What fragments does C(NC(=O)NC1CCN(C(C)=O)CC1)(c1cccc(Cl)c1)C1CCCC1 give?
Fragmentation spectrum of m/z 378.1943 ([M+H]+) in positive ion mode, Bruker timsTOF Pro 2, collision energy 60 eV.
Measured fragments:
strong (>30%): 125.015 [C7H6Cl+] 84.081 [C5H10N+]
medium (5-30%): 151.031 [C9H8Cl+] 127.087 [C6H11N2O+] 126.092 [C7H12NO+] 116.062 [C9H8+] 115.054 [C9H7+] 89.039 [C7H5+] 81.070 [C6H9+]
weak (<5%): 82.065 [C5H8N+] 79.054 [C6H7+] 72.044 [C3H6NO+]
CCS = 189.1
